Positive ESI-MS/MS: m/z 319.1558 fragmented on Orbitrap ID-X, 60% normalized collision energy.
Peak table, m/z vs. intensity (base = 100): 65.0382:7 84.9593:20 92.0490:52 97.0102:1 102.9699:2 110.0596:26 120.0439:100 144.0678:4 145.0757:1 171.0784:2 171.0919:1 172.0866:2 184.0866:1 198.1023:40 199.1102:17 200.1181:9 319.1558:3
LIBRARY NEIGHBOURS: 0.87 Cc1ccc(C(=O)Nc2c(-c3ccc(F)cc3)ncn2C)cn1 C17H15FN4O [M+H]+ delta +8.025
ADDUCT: [M+H]+
FORMULA: C19H18N4O
FRAGMENTS: 200.1181 C12H14N3+; 199.1102 C12H13N3+; 198.1023 C12H12N3+; 120.0439 C7H6NO+; 92.0490 C6H6N+
SMILES: Cc1ccc(C(=O)N2CCCn3cc(-c4ccccc4)nc32)cn1
NAME: 2-METHYL-5-{2-PHENYL-5H,6H,7H,8H-IMIDAZO[1,2-A]PYRIMIDINE-8-CARBONYL}PYRIDINE
